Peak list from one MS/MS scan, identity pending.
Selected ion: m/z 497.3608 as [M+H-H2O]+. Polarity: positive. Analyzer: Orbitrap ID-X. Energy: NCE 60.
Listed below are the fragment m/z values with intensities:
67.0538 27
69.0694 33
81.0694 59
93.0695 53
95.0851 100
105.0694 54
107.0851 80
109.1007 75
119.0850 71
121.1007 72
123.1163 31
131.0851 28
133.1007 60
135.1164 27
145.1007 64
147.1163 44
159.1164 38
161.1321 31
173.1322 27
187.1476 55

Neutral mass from [M+H-H2O]+: 497.3608 + 17.0033 = 514.3641 Da.
39 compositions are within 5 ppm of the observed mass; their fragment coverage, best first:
C30H49F3O3 +1.4 ppm, 100%
C28H46N6O3 +1.8 ppm, 100%
C32H50O5 -3.4 ppm, 100%
Equal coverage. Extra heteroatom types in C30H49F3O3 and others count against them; C32H50O5 stands (-3.4 ppm, RDBE 8).
Fragment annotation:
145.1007 C11H13+, loss of C21H36O4
133.1007 C10H13+, loss of C22H36O4
121.1007 C9H13+, loss of C23H36O4
119.0850 C9H11+, loss of C23H38O4
109.1007 C8H13+, loss of C24H36O4
107.0851 C8H11+, loss of C24H38O4
95.0851 C7H11+, loss of C25H38O4
Substructures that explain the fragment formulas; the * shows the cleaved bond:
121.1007 *C1C(C)C(C)CCC1(*)C
Which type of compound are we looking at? Lipids and lipid-like molecules / Prenol lipids
Which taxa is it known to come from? Boswellia sacra
We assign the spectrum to 3-O-acetyl-11-hydroxy-beta-boswellic acid, formula C32H50O5, SMILES C1(C)(C(=O)O)C(OC(C)=O)CCC2(C)C1CCC1(C)C2C(O)C=C2C3C(C)C(C)CCC3(C)CCC21C.
Some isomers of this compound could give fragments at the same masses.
